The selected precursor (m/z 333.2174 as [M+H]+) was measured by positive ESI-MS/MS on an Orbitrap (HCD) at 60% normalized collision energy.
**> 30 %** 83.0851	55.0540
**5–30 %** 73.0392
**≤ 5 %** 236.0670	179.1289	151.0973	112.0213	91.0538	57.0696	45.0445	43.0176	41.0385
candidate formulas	C19H28N2O3 (+0.4 ppm), C17H30F2N2S (+1.0 ppm), C9H26F2N8O3 (+1.6 ppm), C17H33O4P (-4.6 ppm); 9 CHNOPSFCl formulas within 5 ppm
formula	C19H28N2O3
fragments	83.0851 C6H11+, 73.0392 C2H5N2O+, 55.0540 C4H7+
smiles	CC(C)(C)c1ccc(OCC(=O)NNC(=O)C2CCCCC2)cc1
name	N'-[2-(4-tert-butylphenoxy)acetyl]cyclohexanecarbohydrazide
